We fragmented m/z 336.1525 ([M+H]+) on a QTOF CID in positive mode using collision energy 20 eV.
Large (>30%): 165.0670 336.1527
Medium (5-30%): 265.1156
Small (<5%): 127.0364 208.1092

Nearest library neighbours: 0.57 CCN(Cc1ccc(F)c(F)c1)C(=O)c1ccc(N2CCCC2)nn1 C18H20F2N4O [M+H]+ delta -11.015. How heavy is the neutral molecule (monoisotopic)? 335.1445. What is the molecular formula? C17H19F2N3O2. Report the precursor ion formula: C17H20F2N3O2+. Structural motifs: amide; benzene ring; pyrazole; aryl fluoride. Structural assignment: CCN(Cc1c(F)cccc1F)C(=O)c1nn2c(c1C)OCCC2.
